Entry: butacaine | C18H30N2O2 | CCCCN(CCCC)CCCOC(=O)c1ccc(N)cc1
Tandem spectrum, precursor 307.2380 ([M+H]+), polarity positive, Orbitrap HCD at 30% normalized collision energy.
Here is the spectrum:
100.112 6 C6H14N+
120.044 100 C7H6NO+
142.159 14 C9H20N+
170.190 24 C11H24N+
178.086 40 C10H12NO2+
188.201 7 C11H26NO+
307.238 7 C18H31N2O2+
